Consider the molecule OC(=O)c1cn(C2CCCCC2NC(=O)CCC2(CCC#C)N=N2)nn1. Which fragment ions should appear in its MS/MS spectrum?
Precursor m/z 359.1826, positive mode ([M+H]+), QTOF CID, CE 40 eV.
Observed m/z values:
98.0966 [100%] 81.0698 [64%] 79.0541 [34%] 77.0386 [34%] 91.0544 [23%]
93.0696 [14%] 94.0652 [11%] 95.0855 [11%] 120.0812 [9%] 96.0808 [8%]
138.0924 [7%] 67.0541 [6%]
